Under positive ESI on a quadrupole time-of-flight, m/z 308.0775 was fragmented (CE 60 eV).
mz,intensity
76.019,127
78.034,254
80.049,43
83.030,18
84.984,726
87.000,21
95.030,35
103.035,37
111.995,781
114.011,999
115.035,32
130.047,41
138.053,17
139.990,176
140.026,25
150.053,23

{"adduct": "[M+H]+", "formula": "C12H13ClF3N3O", "groups": "amide; primary amine; pyridine; piperidine; trifluoromethyl; aryl chloride", "smiles": "NC1CCC(C(F)(F)F)N(C(=O)c2ccncc2Cl)C1"}
